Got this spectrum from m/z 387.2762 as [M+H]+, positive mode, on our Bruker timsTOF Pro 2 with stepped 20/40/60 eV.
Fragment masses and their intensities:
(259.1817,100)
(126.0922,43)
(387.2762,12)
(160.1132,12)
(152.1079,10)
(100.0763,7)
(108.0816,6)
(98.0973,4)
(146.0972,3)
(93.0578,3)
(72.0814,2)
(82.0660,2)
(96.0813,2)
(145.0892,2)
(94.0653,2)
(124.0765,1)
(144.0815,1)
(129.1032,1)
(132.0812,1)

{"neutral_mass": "386.2682", "fragments": "259.1817 C16H23N2O+, 160.1132 C11H14N+, 152.1079 C9H14NO+, 126.0922 C7H12NO+, 100.0763 C5H10NO+", "formula": "C22H34N4O2", "rdbe": "8", "groups": "amide; tertiary amine; aniline nitrogen; benzene ring; piperidine", "name": "1-[(2-{[1-(oxolan-3-yl)piperidin-4-yl]amino}phenyl)methyl]piperidine-3-carboxamide", "smiles": "NC(=O)C1CCCN(Cc2ccccc2NC2CCN(C3CCOC3)CC2)C1"}
